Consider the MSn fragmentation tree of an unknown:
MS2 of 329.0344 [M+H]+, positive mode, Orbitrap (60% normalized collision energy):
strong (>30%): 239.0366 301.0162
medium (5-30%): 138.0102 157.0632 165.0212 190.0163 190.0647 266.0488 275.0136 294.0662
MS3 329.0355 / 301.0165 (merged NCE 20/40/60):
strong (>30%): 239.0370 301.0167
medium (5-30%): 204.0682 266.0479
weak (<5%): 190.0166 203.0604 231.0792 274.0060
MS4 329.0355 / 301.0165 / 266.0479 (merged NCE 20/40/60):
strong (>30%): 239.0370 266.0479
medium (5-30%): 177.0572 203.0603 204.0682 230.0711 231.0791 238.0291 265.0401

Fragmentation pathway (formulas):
C16H11Cl2N4+, minus CH2N gives C15H9Cl2N3+, minus Cl gives C15H9ClN3+
Formula	C16H10Cl2N4
Smiles	Clc1ccc2c(c1)C(c1ccccc1Cl)=NCc1nncn1-2
Name	1-Desmethyl Triazolam
